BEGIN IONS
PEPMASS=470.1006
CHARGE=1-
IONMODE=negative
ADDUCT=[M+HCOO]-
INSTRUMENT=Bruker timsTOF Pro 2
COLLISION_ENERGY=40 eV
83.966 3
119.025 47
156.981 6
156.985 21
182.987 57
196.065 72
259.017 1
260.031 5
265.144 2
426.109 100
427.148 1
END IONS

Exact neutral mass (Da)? 425.1021. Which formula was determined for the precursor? C20H19F3N3O5S-. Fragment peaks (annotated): 426.109 C19H19F3N3O3S-; 182.987 C6H3N2O3S-; 156.981 C3H2F3NOS-; 119.025 C6H3N2O-. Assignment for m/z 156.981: C3H2F3NOS-. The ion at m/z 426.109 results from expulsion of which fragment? CO2. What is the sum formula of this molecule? C19H18F3N3O3S. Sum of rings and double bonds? 11. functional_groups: sulfonamide; benzene ring; pyridine; pyrrolidine; trifluoromethyl. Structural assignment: c1ccccc1-c1noc2ncc(S(=O)(=O)N3CCC(C(F)(F)F)C3(C)C)cc12.
